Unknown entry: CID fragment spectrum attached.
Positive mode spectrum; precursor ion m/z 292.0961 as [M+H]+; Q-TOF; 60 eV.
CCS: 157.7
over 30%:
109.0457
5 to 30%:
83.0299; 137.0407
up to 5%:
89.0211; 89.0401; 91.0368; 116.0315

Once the [M+H]+ adduct is accounted for, M = 292.0961 - 1.0073 = 291.0888 Da.
Elemental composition C13H13F4NO2 (+2.0 ppm, RDBE 6), picked from 42 formulas within 10 ppm.
Main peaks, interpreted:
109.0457 C4H7F2O+, loss of C9H7F2NO
91.0368 C4H5F2+, loss of C9H9F2NO2
89.0211 C4H3F2+, loss of C9H11F2NO2
In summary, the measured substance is Cc1ccc(F)cc1C(=O)N1CCC(O)(C(F)(F)F)C1, of composition C13H13F4NO2.
